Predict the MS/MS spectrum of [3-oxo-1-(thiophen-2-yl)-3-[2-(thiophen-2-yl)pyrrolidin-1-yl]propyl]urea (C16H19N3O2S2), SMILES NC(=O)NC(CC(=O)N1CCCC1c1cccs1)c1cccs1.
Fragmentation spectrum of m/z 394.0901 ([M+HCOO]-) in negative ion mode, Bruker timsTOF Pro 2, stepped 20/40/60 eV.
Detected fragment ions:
1) 348.083 100 <C16H18N3O2S2->
2) 394.089 51
3) 82.997 31 <C4H3S->
4) 148.078 21
5) 194.060 20
6) 160.076 17
7) 273.132 13
8) 153.014 10 <C6H5N2OS->
9) 110.061 7 <C6H8NO->
10) 288.054 7 <C15H14NOS2->
11) 92.050 6 <C6H6N->
12) 195.948 2
